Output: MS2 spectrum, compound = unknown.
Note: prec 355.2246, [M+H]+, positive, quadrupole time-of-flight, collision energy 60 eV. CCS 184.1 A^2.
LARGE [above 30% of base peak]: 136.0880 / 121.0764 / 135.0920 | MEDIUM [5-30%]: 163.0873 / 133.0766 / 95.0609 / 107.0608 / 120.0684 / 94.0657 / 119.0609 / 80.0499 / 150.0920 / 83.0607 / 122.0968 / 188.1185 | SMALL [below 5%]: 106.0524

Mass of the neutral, [M+H]+ basis: 355.2246 - 1.0073 = 354.2173 Da
Elemental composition C19H26N6O (+1.5 ppm, RDBE 10), picked from 35 formulas within 10 ppm.
With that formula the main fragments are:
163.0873 C9H11N2O+, loss of C10H16N4
136.0880 C7H10N3+, loss of C12H17N3O
135.0920 C8H11N2+, loss of C11H16N4O
133.0766 C8H9N2+, loss of C11H18N4O
121.0764 C7H9N2+, loss of C12H18N4O
107.0608 C6H7N2+, loss of C13H20N4O
95.0609 C5H7N2+, loss of C14H20N4O
Rough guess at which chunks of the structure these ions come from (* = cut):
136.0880 *CNc1ncc(C)c(C)n1
107.0608 *c1ncc(C)c(C)n1
95.0609 *C(*)c1nccn1C
The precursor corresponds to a C19H26N6O species with structure Cc1cnc(NCC2CCC(=O)N(C3CC3)C2c2nccn2C)nc1C.
